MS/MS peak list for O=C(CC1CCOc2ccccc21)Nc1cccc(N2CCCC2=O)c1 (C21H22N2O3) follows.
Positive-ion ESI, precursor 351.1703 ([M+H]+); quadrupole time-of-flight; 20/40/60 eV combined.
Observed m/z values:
77.040 (3), 79.055 (3), 103.055 (3), 105.071 (27), 133.066 (37), 160.077 (3), 177.104 (100), 351.171 (12)
